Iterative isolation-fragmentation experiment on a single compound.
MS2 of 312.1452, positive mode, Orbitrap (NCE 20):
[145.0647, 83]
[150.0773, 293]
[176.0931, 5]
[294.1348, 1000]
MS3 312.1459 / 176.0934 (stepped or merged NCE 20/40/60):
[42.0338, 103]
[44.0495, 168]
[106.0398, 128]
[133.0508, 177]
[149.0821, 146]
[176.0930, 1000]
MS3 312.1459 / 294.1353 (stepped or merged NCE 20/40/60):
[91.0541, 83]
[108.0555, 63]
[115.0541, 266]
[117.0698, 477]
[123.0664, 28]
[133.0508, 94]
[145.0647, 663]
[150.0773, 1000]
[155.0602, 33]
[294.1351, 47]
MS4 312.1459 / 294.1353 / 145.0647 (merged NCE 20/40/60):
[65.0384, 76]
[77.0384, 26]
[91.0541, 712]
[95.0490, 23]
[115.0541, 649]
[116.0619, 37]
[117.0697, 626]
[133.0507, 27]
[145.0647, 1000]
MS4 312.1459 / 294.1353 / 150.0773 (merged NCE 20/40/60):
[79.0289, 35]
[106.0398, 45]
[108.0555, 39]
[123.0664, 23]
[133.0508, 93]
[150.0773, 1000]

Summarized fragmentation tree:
C16H18N5O2+, minus C8H8O2 gives C8H10N5+
C16H18N5O2+, minus H2O gives C16H16N5O+, minus C6H7N5 gives C10H9O+
C16H18N5O2+, minus H2O gives C16H16N5O+, minus C10H8O gives C6H8N5+
Q: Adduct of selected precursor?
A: [M+H]+
Q: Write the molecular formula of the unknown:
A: C16H17N5O2
Q: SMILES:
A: n1(C)cnc2c(NCC3(O)CCOc4ccccc43)ncnc21
